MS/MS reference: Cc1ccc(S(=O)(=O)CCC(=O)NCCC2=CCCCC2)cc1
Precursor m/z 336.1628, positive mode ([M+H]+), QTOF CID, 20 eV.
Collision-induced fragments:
109.1015 204
139.0217 288
180.1390 77
211.0430 999
213.0405 51
228.0697 592
240.0701 82
336.1634 789
CCS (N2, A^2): 180.8
